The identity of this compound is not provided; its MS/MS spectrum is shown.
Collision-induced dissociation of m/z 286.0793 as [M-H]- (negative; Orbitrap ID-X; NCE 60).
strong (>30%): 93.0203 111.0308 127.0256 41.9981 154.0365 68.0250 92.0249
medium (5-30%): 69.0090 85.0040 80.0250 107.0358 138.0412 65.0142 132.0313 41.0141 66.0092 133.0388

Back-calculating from [M-H]-, 286.0793 + 1.0073 yields a neutral mass of 287.0866 Da.
The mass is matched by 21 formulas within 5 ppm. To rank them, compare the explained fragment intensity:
C9H13N5O6 0.0 ppm, 100%
C10H9N9O2 -4.7 ppm, 100%
C10H17N5OS2 -3.1 ppm, 96%
C10H14FN5O2S +4.7 ppm, 96%
Explained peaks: C9H13N5O6 ties C10H9N9O2. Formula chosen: C9H13N5O6 (0.0 ppm, RDBE 6).
Reading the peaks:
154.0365 C4H4N5O2-, loss of an anhydropentose (C5H8O4)
111.0308 C3H3N4O-, loss of C6H9NO5
107.0358 C4H3N4-, loss of C5H9NO6
93.0203 C3HN4-, loss of C6H11NO6
92.0249 C4H2N3-, loss of C5H10N2O6
80.0250 C3H2N3-, loss of C6H10N2O6
41.9981 CNO-, loss of C8H12N4O5
Suggested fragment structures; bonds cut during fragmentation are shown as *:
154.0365 *Nc1ncnc(N)c1[N+](=O)[O-]
107.0358 *Nc1ncnc(N)c1*
92.0249 *c1ncnc(N)c1*
Assigned: Clitocine / C9H13N5O6 / Nc1ncnc(NC2OC(CO)C(O)C2O)c1[N+](=O)[O-]
What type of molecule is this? Organooxygen compounds / Carbohydrates and carbohydrate conjugates
